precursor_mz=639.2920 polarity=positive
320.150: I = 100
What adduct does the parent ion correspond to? [2M+H]+. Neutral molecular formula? C17H21NO5. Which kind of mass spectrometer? Bruker timsTOF Pro 2. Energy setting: 20 eV. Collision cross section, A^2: 242.8.
